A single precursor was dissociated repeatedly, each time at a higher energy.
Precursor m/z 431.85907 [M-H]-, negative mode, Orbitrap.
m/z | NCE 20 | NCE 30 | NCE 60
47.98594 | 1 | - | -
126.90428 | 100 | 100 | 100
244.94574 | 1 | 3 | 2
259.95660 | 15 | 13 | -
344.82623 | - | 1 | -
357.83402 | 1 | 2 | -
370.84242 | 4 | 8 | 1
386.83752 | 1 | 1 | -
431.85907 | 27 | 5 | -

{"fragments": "259.95660 C8H7INO-; 126.90428 I-", "formula": "C9H9I2NO3", "np_class": "Amino acids and Peptides; Small peptides", "name": "3,5-Diiodo-L-tyrosine", "smiles": "NC(Cc1cc(I)c(O)c(I)c1)C(=O)O"}
